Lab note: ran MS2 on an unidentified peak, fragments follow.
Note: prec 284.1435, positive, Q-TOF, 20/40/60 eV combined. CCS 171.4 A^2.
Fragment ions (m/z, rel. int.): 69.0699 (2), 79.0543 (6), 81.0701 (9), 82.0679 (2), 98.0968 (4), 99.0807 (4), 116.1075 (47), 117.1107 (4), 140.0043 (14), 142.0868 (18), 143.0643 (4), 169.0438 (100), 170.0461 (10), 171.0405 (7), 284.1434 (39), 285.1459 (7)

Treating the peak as [M+H]+ leaves a neutral of 284.1435 - 1.0073 = 283.1362 Da.
10 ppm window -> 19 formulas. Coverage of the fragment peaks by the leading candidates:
C13H21N3O2S +2.7 ppm, 87%
C12H23ClFNO3 +4.1 ppm, 72%
C8H22ClN7S +5.8 ppm, 50%
Evidence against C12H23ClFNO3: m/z 143.0643 is matched only by C6H11N2S+ from C13H21N3O2S.
The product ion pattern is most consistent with C13H21N3O2S (mass error +2.7 ppm, RDBE 5).
Formulas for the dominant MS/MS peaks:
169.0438 C7H9N2OS+, loss of C6H13NO
142.0868 C7H12NO2+, loss of C6H10N2S
140.0043 C5H4N2OS+, loss of C8H18NO
116.1075 C6H14NO+, loss of C7H8N2OS
98.0968 C6H12N+, loss of C7H10N2O2S
81.0701 C6H9+, loss of C7H13N3O2S
79.0543 C6H7+, loss of C7H15N3O2S
Here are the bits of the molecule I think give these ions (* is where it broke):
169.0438 *C(=O)Nc1nc(CCC)cs1
142.0868 *C(=O)N1CCC(CO)CC1
140.0043 *Cc1csc(NC(*)=O)n1
116.1075 *N1CCC(CO)CC1
This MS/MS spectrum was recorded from CCCc1csc(NC(=O)N2CCC(CO)CC2)n1, which has the formula C13H21N3O2S.
